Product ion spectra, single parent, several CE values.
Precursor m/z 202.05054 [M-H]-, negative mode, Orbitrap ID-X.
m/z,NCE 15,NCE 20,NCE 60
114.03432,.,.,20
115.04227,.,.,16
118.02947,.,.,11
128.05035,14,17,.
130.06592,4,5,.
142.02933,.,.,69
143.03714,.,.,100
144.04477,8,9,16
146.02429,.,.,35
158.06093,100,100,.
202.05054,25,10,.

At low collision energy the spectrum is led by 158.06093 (C10H8NO-); at high energy, 143.03714 (C9H5NO-) takes over.
Q: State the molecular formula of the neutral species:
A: C11H9NO3
Q: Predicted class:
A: Organoheterocyclic compounds > Quinolines and derivatives > Quinoline carboxylic acids
Q: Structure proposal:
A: COc1ccc2nccc(C(=O)O)c2c1
Q: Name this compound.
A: Quininic acid
Q: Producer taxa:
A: Abutilon theophrasti
